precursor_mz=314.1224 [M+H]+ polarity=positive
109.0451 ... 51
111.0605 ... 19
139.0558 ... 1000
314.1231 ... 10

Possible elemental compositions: C15H20FNO3S (+1.1 ppm), C11H19F3N3O2P (-5.0 ppm), C14H23Cl2F2N (-7.8 ppm); 38 CHNOPSFCl formulas within 10 ppm. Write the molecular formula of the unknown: C15H20FNO3S. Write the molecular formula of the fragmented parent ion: C15H21FNO3S+. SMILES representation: COc1ccc(F)cc1CS(=O)CC(=O)NC1CCCC1. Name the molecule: N-cyclopentyl-2-[(5-fluoro-2-methoxyphenyl)methanesulfinyl]acetamide. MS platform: Bruker timsTOF Pro 2. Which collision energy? 20 eV. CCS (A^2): 167.4.
